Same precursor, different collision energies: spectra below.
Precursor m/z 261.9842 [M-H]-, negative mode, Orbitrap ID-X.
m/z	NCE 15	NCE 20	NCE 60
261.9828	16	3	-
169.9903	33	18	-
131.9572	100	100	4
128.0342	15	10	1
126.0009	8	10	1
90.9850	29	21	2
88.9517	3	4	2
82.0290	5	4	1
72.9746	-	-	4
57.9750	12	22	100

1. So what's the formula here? C8H9NO5S2
2. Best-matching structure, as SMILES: C(CC(C(=O)O)N1C(=O)CSC1=S)C(=O)O
